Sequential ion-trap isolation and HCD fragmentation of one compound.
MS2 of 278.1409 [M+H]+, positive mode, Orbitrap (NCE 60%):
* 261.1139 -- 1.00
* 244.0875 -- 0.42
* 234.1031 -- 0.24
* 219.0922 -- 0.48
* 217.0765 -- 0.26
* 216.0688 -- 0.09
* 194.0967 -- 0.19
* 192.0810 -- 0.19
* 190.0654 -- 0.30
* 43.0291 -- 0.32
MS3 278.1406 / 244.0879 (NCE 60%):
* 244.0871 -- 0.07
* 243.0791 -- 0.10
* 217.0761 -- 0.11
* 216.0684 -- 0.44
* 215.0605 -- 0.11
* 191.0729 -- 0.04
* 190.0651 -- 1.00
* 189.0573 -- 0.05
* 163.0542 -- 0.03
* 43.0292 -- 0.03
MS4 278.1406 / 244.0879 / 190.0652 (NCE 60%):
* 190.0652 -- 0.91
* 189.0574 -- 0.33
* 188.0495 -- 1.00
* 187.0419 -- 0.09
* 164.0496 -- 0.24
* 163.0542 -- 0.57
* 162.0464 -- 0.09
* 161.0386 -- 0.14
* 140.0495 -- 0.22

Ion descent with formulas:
C16H16N5+, minus H6N2 gives C16H10N3+, minus C2H2N2 gives C14H8N+
Question: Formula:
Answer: C16H15N5
Question: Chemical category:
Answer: Organoheterocyclic compounds > Indoles and derivatives > Indoles
Question: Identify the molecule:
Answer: dapi
Question: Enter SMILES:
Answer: N=C(N)c1ccc(-c2cc3ccc(C(=N)N)cc3[nH]2)cc1
